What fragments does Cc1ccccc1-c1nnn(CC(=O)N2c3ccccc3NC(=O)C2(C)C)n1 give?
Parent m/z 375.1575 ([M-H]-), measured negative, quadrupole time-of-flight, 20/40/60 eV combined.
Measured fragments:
strong (>30%): 375.158 199.063
medium (5-30%): 189.103 175.087 159.058 157.077 131.061 117.046
Ion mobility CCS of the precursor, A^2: 194.5
